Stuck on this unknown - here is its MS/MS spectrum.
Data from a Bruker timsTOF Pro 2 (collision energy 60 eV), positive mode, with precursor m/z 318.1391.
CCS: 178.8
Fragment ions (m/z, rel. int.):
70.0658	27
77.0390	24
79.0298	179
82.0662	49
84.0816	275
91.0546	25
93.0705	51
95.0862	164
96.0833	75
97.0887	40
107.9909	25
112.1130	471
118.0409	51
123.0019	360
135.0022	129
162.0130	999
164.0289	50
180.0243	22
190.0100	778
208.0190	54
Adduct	[M+H]+
Neutral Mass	317.1310
Diagnostic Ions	84.0816 = tetrahydropyridinium (piperidine type)
Formula	C15H19N5OS
Rdbe	9
Smiles	O=C(c1csc(-c2ncccn2)n1)N1CCCCC1C(C)N
